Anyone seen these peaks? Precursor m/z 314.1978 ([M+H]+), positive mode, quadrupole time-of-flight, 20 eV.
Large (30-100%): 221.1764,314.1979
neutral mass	313.1903
formula	C17H23N5O
fragments	221.1764 C12H21N4+
groups	amide, piperazine, pyrimidine
smiles	N1(c2cc(C)nc(C(C)C)n2)CCN(C(=O)c2ccc[nH]2)CC1
